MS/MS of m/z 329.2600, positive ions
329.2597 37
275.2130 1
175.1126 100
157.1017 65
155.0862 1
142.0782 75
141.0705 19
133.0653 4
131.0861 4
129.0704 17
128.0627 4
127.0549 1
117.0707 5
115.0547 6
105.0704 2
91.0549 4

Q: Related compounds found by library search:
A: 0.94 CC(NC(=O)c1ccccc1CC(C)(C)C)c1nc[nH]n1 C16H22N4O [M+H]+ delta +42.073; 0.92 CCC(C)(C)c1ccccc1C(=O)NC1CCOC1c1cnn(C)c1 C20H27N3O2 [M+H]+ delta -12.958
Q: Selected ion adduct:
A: [M+H]+
Q: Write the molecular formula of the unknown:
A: C21H32N2O
Q: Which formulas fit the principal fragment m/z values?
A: 175.1126 C12H15O+, 157.1017 C12H13+, 142.0782 C11H10+, 141.0705 C11H9+, 129.0704 C10H9+
Q: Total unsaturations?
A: 7
Q: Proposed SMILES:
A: CCC(C)(C)c1ccccc1C(=O)N1CCC(NCC2CC2)CC1
Q: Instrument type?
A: Bruker timsTOF Pro 2
Q: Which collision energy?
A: stepped 20/40/60 eV
